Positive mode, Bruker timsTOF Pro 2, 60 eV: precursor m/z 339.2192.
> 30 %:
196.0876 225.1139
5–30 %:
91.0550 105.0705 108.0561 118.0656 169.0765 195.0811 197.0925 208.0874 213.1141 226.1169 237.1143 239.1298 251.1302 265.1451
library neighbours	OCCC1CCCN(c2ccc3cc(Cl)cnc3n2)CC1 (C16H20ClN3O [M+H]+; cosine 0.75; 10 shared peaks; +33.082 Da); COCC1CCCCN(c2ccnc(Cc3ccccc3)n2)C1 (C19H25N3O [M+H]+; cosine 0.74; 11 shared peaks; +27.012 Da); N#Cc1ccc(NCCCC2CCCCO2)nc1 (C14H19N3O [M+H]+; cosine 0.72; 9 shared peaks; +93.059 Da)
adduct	[M+H]+
formula	C20H26N4O
fragments	251.1302 C15H15N4+; 239.1298 C14H15N4+; 225.1139 C13H13N4+; 213.1141 C12H13N4+; 208.0874 C13H10N3+; 196.0876 C12H10N3+; 169.0765 C11H9N2+; 118.0656 C8H8N+
smiles	CC(CO)C1CCN(c2nccc(N3Cc4ccccc4C3)n2)CC1
name	2-{1-[4-(2,3-dihydro-1H-isoindol-2-yl)pyrimidin-2-yl]piperidin-4-yl}propan-1-ol
